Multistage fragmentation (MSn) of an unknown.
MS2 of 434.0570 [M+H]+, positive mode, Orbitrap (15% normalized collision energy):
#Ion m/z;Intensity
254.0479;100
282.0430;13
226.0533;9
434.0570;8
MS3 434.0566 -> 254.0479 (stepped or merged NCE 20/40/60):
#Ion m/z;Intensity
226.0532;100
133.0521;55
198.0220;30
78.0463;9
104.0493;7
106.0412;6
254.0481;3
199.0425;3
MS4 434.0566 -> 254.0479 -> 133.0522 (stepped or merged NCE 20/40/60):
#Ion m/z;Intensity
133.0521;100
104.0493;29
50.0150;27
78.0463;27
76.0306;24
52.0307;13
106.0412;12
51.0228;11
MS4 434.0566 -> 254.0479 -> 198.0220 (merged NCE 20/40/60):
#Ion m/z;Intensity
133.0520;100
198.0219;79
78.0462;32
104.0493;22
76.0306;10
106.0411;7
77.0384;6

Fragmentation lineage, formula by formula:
C19H17ClN3O5S+ -(C5H8O5S)-> C14H9ClN3+
{"formula": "C19H16ClN3O5S", "smiles": "o1nc(-c2ccccc2Cl)nc1CN1C(=O)COc2ccc(S(=O)(=O)CC)cc21", "name": "4-{[3-(2-CHLOROPHENYL)-1,2,4-OXADIAZOL-5-YL]METHYL}-6-(ETHANESULFONYL)-3,4-DIHYDRO-2H-1,4-BENZOXAZIN-3-ONE"}
